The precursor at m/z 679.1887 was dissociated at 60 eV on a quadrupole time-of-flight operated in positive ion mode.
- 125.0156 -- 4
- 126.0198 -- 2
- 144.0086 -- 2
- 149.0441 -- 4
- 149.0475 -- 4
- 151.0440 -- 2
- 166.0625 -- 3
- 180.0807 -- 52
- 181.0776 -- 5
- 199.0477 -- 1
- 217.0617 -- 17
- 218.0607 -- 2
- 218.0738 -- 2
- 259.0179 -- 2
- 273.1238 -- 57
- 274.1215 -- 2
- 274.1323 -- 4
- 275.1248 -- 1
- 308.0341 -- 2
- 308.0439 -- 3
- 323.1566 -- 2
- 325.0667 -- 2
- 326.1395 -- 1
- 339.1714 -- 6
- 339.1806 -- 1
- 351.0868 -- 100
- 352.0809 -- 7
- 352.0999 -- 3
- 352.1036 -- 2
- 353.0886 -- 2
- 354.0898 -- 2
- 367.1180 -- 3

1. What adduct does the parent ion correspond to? [2M+Na]+
2. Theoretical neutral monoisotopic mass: 328.0994
3. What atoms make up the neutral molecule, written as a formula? C16H16N4O2S
4. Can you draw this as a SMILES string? O=S(=O)(NCc1cn(-c2cccc3ccccc23)nn1)C1CC1
